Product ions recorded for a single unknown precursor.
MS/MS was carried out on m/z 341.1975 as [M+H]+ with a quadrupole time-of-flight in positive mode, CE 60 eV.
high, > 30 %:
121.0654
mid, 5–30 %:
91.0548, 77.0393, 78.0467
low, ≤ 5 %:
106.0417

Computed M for [M+H]+: 341.1975 - 1.0073 = 340.1902
38 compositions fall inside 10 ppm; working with C19H24N4O2 (+0.9 ppm; RDBE 10).
Assigned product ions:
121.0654 C8H9O+, loss of C11H16N4O; methoxybenzyl
106.0417 C5H4N3+, loss of C14H21NO2
91.0548 C7H7+, loss of C12H18N4O2; benzyl/tropylium
78.0467 C6H6+, loss of C13H19N4O2
77.0393 C6H5+, loss of C13H20N4O2; phenyl
The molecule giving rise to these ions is C1CCN(Cc2ccc(OC)cc2)CCN1C(=O)c1cnc(C)cn1 (C19H24N4O2).
